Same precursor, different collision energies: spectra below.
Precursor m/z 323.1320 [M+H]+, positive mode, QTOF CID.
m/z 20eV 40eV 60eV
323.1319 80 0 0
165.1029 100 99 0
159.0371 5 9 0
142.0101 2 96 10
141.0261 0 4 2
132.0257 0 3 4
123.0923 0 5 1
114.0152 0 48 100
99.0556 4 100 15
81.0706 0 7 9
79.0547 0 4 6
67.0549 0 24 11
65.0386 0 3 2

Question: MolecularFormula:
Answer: C15H16F2N4O2
Question: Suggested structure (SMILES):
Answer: Cc1nnc(CC2CCC(NC(=O)c3ncc(F)cc3F)C2)o1
